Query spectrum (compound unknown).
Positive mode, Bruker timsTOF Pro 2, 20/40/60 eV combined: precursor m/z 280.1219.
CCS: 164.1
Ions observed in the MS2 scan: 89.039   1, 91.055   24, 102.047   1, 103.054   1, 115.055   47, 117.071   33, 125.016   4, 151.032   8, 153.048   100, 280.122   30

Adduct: [M+H]+
Neutral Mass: 279.1138
Precursor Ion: C14H19ClN3O+
Fragments: 153.048 C9H10Cl+, 117.071 C9H9+, 115.055 C9H7+
Diagnostic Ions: 125.016 = chlorobenzyl, 91.055 = benzyl/tropylium
Formula: C14H18ClN3O
Rdbe: 7
Groups: aniline nitrogen; benzene ring; aryl chloride
Smiles: C(CC)c1nnc(NCc2c(Cl)cccc2CC)o1
